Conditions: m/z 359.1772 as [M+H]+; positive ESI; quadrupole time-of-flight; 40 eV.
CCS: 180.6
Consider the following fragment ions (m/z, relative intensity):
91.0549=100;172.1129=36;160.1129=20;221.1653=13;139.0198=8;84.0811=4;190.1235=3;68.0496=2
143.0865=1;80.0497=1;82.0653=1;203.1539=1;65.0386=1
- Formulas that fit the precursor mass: C11H25F2N6O3P (+1.5 ppm), C20H23FN2O3 (+1.8 ppm), C19H28ClFO3 (-3.3 ppm), C18H23ClN6 (+7.4 ppm), C13H28FN2O6P (+8.4 ppm); 67 CHNOPSFCl formulas within 10 ppm
- Chemical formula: C20H23FN2O3
- Fragmentation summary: 221.1653 C13H21N2O+, 139.0198 C7H4FO2+, 84.0811 C5H10N+
- Double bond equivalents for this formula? 10
- What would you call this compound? N-[(1-benzyl-3-hydroxypyrrolidin-3-yl)methyl]-5-fluoro-2-hydroxy-N-methylbenzamide
- Report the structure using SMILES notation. CN(CC1(O)CCN(Cc2ccccc2)C1)C(=O)c1cc(F)ccc1O
